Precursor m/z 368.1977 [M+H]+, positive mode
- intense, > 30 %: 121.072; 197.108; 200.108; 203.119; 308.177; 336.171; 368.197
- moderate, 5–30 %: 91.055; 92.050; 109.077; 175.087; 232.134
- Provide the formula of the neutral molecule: C21H25N3O3
- Annotate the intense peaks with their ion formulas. 336.171 C20H22N3O2+; 308.177 C19H22N3O+; 232.134 C14H18NO2+; 203.119 C12H15N2O+; 200.108 C13H14NO+; 197.108 C13H13N2+; 175.087 C10H11N2O+; 109.077 C6H9N2+
- Diagnostic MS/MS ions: 91.055 = benzyl/tropylium
- Groups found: amide; methoxy; benzene ring; pyridine; piperidine
- Please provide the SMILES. COC(C(=O)N1CCCC(C(=O)Nc2cccc(C)n2)C1)c1ccccc1
- MS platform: Bruker timsTOF Pro 2
- CE: 20/40/60 eV combined
- CCS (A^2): 182.8
